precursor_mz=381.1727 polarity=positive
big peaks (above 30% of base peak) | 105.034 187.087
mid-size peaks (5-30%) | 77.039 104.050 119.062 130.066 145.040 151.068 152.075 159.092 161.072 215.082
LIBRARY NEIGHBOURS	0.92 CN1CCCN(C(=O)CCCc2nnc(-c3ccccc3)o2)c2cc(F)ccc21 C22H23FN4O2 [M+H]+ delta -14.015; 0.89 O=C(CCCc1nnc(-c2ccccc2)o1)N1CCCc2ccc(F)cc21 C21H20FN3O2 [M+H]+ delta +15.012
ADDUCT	[M+H]+
FORMULA	C21H21FN4O2
FRAGMENTS	215.082 C12H11N2O2+, 152.075 C8H9FN2+, 151.068 C8H8FN2+
SMILES	CN1CCN(C(=O)CCCc2nnc(-c3ccccc3)o2)c2cc(F)ccc21
NAME	1-(7-fluoro-4-methyl-1,2,3,4-tetrahydroquinoxalin-1-yl)-4-(5-phenyl-1,3,4-oxadiazol-2-yl)butan-1-one
INSTRUMENT	Bruker timsTOF Pro 2
COLLISION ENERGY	60 eV
CCS	186.1
